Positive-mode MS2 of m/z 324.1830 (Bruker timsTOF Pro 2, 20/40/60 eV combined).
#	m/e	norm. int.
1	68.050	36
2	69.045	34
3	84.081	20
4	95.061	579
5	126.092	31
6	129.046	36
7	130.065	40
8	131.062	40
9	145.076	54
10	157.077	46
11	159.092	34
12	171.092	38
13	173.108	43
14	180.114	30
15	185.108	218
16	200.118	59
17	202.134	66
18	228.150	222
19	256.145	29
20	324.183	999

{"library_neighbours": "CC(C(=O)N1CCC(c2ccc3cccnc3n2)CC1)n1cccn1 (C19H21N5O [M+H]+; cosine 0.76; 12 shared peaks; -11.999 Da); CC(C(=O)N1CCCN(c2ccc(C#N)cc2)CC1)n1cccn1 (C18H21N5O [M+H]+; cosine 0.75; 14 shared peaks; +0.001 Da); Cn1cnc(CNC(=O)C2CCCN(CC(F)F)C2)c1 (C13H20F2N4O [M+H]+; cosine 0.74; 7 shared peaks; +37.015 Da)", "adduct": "[M+H]+", "formula": "C18H21N5O", "fragments": "228.150 C14H18N3+, 185.108 C12H13N2+, 95.061 C5H7N2+", "name": "2-{4-[2-(1H-pyrazol-1-yl)propanoyl]-1,4-diazepan-1-yl}benzonitrile", "smiles": "CC(C(=O)N1CCCN(c2ccccc2C#N)CC1)n1cccn1"}
